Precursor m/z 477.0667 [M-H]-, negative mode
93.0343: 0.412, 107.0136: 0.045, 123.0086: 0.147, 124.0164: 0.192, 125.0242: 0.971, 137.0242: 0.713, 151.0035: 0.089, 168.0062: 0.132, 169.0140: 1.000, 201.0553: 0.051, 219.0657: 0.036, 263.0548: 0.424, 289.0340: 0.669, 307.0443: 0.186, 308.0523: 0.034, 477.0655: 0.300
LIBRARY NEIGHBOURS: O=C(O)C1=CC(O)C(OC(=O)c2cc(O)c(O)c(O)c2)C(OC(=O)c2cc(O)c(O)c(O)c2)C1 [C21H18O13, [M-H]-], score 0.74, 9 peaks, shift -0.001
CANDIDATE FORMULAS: C29H11ClN6 (+1.3 ppm), C21H18O13 (-1.6 ppm), C15H17ClF2N8O4S (-2.2 ppm); 254 CHNOPSFCl formulas within 5 ppm
FORMULA: C21H18O13
DIAGNOSTIC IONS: 169.0140 = gallate
CLASS: Benzene and substituted derivatives / Benzoic acids and derivatives
NP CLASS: Shikimates and Phenylpropanoids > Phenolic acids (C6-C1)
GROUPS: carboxylic acid, ester, phenol, alcohol, benzene ring
NAME: 3,5-Di-O-galloylshikimic acid
SMILES: O=C(O)C1=CC(OC(=O)c2cc(O)c(O)c(O)c2)C(O)C(OC(=O)c2cc(O)c(O)c(O)c2)C1
REPORTED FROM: Castanopsis sieboldii, Castanopsis cuspidata
INSTRUMENT: Orbitrap ID-X
COLLISION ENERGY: NCE 20/30/60 merged
